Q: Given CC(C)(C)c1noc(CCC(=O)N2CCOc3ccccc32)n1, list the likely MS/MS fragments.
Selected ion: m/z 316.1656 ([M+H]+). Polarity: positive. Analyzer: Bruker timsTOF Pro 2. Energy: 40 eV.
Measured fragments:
80.0496,21[C5H6N+] 91.0551,27[C7H7+] 92.0501,33[C6H6N+] 106.0656,42[C7H8N+] 108.0451,28[C6H6NO+] 120.0457,66[C7H6NO+] 125.0361,47[C5H5N2O2+] 132.0813,33[C9H10N+] 134.0607,718[C8H8NO+] 136.0764,999[C8H10NO+] 148.0764,799[C9H10NO+] 162.0555,333[C9H8NO2+] 162.0911,55[C10H12NO+] 172.0759,265[C11H10NO+] 188.0704,29[C11H10NO2+] 190.0874,944[C11H12NO2+] 218.0821,659
